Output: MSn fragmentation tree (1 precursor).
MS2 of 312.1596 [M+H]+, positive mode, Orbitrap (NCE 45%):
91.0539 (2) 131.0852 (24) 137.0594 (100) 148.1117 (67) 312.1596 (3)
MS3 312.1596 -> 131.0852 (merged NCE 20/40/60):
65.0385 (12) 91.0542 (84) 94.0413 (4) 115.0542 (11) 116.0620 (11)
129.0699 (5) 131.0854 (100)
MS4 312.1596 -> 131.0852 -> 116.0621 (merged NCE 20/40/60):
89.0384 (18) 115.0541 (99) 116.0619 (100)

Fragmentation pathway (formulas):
C19H22NO3+ -(C9H11NO3)-> C10H11+ -(CH3)-> C9H8+
{"formula": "C19H21NO3", "smiles": "COc1cc(CC(=O)N2CCC(c3ccccc3)C2)ccc1O"}
